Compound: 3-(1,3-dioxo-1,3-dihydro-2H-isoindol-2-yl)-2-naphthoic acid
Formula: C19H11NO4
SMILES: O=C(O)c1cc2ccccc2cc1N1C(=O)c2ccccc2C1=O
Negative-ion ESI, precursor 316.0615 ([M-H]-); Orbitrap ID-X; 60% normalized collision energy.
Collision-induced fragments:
strong (>30%): 41.998 [CNO-] 146.024 [C8H4NO2-] 244.077 [C17H10NO-]
medium (5-30%): 217.066 227.075 [C17H9N-] 271.064 [C18H9NO2-] 272.072 [C18H10NO2-]
